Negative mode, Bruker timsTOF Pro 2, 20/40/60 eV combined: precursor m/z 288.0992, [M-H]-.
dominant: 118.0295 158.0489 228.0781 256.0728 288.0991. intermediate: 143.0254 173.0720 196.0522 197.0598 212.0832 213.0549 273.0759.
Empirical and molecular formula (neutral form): C14H15N3O4. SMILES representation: COC(=O)CNC(=O)c1cc(-c2ccc(OC)cc2)n[nH]1.
